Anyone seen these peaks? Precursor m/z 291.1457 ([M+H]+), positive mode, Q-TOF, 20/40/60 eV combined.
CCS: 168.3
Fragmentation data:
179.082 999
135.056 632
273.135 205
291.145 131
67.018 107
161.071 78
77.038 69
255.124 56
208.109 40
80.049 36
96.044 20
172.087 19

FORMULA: C14H18N4O3
SMILES: Cc1cc(CNC(=O)c2n[nH]c3c2CC(C)OC3C)no1
NAME: rac-(5R,7S)-5,7-dimethyl-N-[(5-methyl-1,2-oxazol-3-yl)methyl]-1H,4H,5H,7H-pyrano[3,4-c]pyrazole-3-carboxamide
